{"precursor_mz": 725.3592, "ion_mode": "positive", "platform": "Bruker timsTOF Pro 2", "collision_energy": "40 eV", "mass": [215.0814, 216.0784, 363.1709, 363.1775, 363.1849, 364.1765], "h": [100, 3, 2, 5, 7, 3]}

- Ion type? [2M+H]+
- what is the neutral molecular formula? C21H22N4O2
- Assign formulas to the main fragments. 215.0814 C12H11N2O2+
- Substructure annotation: amide; methoxy; aniline nitrogen; benzene ring; pyrazole
- Which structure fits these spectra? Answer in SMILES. C(=O)(c1cn(C)nc1-c1ccccc1OC)N1CCN(C)c2ccccc21
- What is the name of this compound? 1-[3-(2-methoxyphenyl)-1-methyl-1H-pyrazole-4-carbonyl]-4-methyl-1,2,3,4-tetrahydroquinoxaline
